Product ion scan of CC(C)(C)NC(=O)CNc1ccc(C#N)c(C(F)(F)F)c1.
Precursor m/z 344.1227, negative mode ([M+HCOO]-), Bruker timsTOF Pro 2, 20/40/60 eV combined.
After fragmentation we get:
139.0310/0.04 150.0173/0.02 170.0228/0.61 [C8H3F3N-] 172.0369/0.02 [C8H5F3N-] 179.0422/0.06 [C9H5F2N2-] 185.0339/0.02 [C8H4F3N2-] 199.0481/0.12 [C9H6F3N2-] 199.0545/0.03 225.0281/0.10 [C10H4F3N2O-] 298.1178/1.00 [C14H15F3N3O-]
